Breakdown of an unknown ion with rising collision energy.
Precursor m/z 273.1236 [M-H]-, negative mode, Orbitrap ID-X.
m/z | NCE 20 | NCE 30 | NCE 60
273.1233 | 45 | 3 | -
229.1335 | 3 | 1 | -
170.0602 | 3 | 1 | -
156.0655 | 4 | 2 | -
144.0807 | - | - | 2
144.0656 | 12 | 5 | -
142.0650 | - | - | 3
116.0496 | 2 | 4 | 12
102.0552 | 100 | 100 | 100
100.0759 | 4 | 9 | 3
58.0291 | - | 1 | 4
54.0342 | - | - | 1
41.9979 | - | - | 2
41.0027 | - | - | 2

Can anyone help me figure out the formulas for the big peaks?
144.0656 C6H10NO3-, 116.0496 C8H6N-, 102.0552 C4H8NO2-
Empirical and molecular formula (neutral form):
C15H18N2O3
Chemical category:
Organic acids and derivatives > Carboxylic acids and derivatives > Amino acids, peptides, and analogues
Give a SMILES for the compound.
CCC(NC(=O)CCc1c[nH]c2ccccc12)C(=O)O
